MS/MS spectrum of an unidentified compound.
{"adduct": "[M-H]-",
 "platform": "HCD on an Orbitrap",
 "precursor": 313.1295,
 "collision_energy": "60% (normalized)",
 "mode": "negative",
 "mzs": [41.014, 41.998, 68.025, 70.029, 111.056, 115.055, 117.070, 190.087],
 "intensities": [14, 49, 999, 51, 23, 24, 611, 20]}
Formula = C16H18N4O3
Smiles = O=C(O)C1CN(C(=O)CCn2ccnn2)CC1c1ccccc1
